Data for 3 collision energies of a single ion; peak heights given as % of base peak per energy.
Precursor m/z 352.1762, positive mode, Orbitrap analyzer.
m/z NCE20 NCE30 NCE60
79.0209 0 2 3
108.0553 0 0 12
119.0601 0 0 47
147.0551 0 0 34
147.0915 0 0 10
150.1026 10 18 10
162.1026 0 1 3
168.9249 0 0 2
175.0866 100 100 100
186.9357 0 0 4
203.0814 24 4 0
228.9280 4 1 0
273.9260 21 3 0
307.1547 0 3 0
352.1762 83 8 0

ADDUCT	[M+H]+
FORMULA	C19H21N5O2
SMILES	n1cc(NC(=O)Cn2c(=O)n(CC)c3ccccc32)cnc1CC1CC1
